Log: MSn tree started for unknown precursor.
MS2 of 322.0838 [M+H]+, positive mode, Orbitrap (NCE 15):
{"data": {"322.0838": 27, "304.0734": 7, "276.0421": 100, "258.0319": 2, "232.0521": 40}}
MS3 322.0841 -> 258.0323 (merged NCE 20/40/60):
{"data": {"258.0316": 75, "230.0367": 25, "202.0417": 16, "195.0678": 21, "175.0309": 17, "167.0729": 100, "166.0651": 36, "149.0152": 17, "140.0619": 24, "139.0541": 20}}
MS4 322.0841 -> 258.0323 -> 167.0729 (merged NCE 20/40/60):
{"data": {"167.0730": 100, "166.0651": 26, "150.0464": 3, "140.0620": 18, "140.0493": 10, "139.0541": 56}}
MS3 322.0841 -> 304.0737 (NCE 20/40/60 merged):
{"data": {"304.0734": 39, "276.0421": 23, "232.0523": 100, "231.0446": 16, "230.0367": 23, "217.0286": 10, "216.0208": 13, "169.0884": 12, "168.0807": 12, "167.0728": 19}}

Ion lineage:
C16H17ClNO4+ -(C2H8O2)-> C14H9ClNO2+ -(C2ClO2)-> C12H9N+
C16H17ClNO4+ -(H2O)-> C16H15ClNO3+
{"formula": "C16H16ClNO4", "smiles": "CCOC(=O)c1cc(-c2cc(Cl)ccc2C(=O)O)n(C)c1C"}
